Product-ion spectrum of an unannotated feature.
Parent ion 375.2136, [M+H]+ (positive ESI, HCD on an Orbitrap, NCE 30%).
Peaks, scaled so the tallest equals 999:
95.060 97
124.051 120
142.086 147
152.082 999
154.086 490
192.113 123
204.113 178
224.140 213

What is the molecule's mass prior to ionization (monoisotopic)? 374.2066
Deduce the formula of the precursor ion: C18H27N6O3+
Which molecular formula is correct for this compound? C18H26N6O3
Structure, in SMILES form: CCOc1cc(NCC2CC(=O)N(CCOC)C2c2cnn(C)c2)ncn1
